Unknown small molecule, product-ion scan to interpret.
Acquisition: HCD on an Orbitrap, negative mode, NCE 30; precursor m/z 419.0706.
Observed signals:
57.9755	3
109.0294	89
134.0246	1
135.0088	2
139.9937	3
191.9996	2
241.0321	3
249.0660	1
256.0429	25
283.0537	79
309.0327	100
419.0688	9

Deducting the [M-H]- adduct from the precursor gives 419.0706 + 1.0073 = 420.0779 Da.
Of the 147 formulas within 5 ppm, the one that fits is C22H16N2O5S (-0.3 ppm, RDBE 16).
Formulas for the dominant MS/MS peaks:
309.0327 C16H9N2O3S-, loss of C6H6O2
283.0537 C15H11N2O2S-, loss of C7H4O3
109.0294 C6H5O2-, loss of C16H10N2O3S
Fragmentation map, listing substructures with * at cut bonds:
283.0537 *Nc1nc(-c2ccc(O)c(O)c2)c(-c2ccccc2)s1
So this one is COH29, C22H16N2O5S, with SMILES c1cccc(-c2sc(NC(=O)c3ccc(O)c(O)c3)nc2-c2ccc(O)c(O)c2)c1.
